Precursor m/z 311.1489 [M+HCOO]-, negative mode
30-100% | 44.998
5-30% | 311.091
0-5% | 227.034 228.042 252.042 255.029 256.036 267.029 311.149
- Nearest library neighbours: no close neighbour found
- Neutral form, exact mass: 266.1518
- Elemental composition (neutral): C15H22O4
- What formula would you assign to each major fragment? 44.998 CHO2-
- Identify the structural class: Prenol lipids / Terpene lactones
- Anyone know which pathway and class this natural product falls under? Terpenoids > Sesquiterpenoids > Eudesmane sesquiterpenoids
- What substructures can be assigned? lactone, alcohol
- Propose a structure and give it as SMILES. C1CC2(O)C(C)C(=O)OC2C2=C(C)C(O)CCC12C
- Name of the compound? (3R,3aR,5aR,8R,9bS)-3a,8-dihydroxy-3,5a,9-trimethyl-3a,4,5,5a,6,7,8,9b-octahydronaphtho[1,2-b]furan-2(3H)-one
- Detected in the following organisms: Sphaeranthus indicus, Grangea maderaspatana
- Which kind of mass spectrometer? Orbitrap ID-X
- Collision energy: NCE 20/30/60 merged
